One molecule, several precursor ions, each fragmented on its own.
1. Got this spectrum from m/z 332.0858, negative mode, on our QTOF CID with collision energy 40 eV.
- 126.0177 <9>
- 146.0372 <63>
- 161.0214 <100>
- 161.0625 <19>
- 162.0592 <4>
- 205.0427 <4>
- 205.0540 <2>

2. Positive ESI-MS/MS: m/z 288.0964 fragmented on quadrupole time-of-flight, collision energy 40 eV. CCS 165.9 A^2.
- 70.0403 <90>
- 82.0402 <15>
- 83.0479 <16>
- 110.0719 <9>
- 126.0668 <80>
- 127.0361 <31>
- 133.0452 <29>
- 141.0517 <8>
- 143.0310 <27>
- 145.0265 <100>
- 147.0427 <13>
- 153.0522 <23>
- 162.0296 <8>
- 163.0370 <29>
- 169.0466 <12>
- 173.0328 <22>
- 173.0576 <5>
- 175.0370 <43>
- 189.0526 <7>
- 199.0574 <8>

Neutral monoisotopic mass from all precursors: 287.0876 from 332.0858 as [M+HCOO]-, 287.0891 from 288.0964 as [M+H]+.
FORMULA: C12H12F3N3O2
FRAGMENTS: from the [M+H]+ precursor, 175.0370 C8H6F3O+, 163.0370 C7H6F3O+, 145.0265 C7H4F3+, 82.0402 C3H4N3+, 70.0403 C2H4N3+
SMILES: OC(COc1cccc(C(F)(F)F)c1)Cn1cnnc1
NAME: 1-(4H-1,2,4-triazol-4-yl)-3-[3-(trifluoromethyl)phenoxy]propan-2-ol
